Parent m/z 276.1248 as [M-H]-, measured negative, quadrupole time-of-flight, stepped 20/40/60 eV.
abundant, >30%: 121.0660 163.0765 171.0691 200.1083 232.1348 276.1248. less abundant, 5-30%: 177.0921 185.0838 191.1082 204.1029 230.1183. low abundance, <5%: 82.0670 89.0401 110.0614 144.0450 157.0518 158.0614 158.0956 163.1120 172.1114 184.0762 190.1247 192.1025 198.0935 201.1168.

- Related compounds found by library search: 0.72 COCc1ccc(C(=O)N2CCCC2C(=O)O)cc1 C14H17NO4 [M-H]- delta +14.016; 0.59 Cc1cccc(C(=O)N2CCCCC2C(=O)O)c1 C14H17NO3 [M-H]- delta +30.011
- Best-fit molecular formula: C15H19NO4
- Product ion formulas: 232.1348 C14H18NO2-; 200.1083 C13H14NO-; 171.0691 C11H9NO-
- Name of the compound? 2-{N-cyclopropyl-1-[3-(methoxymethyl)phenyl]formamido}propanoic acid
- SMILES: COCc1cccc(C(=O)N(C2CC2)C(C)C(=O)O)c1
